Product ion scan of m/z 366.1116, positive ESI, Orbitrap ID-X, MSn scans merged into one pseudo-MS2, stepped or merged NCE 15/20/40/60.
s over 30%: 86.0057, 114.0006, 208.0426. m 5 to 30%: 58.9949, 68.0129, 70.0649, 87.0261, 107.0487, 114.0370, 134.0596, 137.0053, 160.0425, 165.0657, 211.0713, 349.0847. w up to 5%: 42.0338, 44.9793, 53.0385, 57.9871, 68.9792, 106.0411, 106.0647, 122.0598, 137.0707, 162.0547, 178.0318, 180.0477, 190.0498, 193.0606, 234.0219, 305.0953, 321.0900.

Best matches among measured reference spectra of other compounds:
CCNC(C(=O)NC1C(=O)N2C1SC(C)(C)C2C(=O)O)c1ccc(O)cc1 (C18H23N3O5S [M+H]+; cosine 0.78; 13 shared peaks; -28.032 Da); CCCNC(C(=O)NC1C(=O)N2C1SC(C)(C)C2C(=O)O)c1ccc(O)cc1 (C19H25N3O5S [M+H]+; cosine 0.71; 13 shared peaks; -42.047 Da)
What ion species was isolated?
[M+H]+
Formulas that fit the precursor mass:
C16H19N3O5S (-0.6 ppm), C15H25FNO2PS2 (-1.4 ppm), C18H20ClNO5 (+3.6 ppm); 55 CHNOPSFCl formulas within 5 ppm
Empirical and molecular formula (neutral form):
C16H19N3O5S
What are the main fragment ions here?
208.0426 C10H10NO2S+, 134.0596 C8H8NO+, 114.0370 C5H8NS+, 114.0006 C4H4NOS+, 58.9949 C2H3S+
What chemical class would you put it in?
Beta lactams
Natural-product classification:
Amino acids and Peptides / β-lactams
Please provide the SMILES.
C1(C(=O)O)N2C(=O)C(NC(=O)C(N)c3ccc(O)cc3)C2SC1(C)C
What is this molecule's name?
amoxicillin
Organisms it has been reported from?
Podophyllum peltatum, Arundo donax
